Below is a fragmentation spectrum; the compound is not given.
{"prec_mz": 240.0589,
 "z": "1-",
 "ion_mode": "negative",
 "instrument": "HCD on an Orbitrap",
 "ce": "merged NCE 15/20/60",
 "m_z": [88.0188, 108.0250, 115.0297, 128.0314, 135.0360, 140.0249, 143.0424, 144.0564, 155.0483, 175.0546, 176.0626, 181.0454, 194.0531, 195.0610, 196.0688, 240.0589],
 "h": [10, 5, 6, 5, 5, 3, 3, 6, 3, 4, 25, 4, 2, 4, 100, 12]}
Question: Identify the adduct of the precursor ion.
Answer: [M-H]-
Question: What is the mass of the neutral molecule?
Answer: 241.0663
Question: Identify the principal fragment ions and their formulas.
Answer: 196.0688 C9H8F2N3-; 195.0610 C9H7F2N3-; 181.0454 C8H5F2N3-; 176.0626 C9H7FN3-; 175.0546 C9H6FN3-; 144.0564 C8H6N3-; 115.0297 C7H3N2-
Question: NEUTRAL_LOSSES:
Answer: CO2 (carbon dioxide) to 196.0688
Question: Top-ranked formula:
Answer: C10H9F2N3O2
Question: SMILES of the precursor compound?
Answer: Cc1nn(CC(=O)O)c2nc(C(F)F)ccc12
